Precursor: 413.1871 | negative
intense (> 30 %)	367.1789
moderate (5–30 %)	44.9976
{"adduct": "[M+HCOO]-", "formula": "C25H24N2O", "class": "Diphenylmethanes", "smiles": "O=C(CC(c1ccccc1)c1ccccc1)NCCc1c[nH]c2ccccc12", "instrument": "Orbitrap ID-X", "collision_energy": "15% (normalized)"}
